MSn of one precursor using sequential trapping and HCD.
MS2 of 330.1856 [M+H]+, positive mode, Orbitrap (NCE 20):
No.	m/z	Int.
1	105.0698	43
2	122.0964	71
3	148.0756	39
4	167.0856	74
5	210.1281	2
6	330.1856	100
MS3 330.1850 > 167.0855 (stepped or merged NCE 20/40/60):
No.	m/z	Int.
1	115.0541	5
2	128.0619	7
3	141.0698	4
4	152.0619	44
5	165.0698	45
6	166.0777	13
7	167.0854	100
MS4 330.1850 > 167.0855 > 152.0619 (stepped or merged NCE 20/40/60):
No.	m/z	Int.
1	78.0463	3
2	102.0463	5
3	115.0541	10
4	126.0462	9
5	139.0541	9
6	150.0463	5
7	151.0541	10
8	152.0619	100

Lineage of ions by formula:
C23H24NO+ -(C10H13NO)-> C13H11+ -(CH3)-> C12H8+
Assigned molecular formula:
C23H23NO
Identify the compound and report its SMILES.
O=C(CC(c1ccccc1)c1ccccc1)NCCc1ccccc1
